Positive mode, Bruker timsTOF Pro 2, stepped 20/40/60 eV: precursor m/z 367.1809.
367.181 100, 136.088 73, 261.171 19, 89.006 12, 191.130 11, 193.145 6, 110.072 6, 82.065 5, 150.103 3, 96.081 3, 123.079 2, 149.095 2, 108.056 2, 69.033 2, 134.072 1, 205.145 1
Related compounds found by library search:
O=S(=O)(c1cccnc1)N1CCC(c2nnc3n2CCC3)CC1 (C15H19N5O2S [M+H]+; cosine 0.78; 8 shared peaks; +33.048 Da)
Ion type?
[M+H]+
Write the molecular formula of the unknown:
C17H26N4O3S
Annotated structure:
CC(C)(C(=O)N1CCC(c2nncn2C2CC2)CC1)S(=O)(=O)C1CC1
Structure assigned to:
2-(cyclopropanesulfonyl)-1-[4-(4-cyclopropyl-4H-1,2,4-triazol-3-yl)piperidin-1-yl]-2-methylpropan-1-one
